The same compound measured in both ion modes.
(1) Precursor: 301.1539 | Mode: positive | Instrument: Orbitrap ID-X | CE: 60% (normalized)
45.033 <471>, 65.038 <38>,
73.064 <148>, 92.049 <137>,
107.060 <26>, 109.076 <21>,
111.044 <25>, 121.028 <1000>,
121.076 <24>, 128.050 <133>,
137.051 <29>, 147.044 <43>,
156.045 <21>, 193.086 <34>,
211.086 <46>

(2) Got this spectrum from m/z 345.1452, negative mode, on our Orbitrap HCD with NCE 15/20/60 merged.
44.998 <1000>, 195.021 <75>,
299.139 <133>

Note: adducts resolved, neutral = 300.1466 from 301.1539 as [M+H]+; 300.1470 from 345.1452 as [M+HCOO]-.
1. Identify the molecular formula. C17H20N2O3
2. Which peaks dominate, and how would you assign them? from the [M+H]+ precursor, 211.086 C13H11N2O+, 121.028 C7H5O2+, 92.049 C6H6N+, 73.064 C4H9O+, 45.033 C2H5O+
3. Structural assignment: CCOCCOc1ccc(C(=O)NCc2cccnc2)cc1
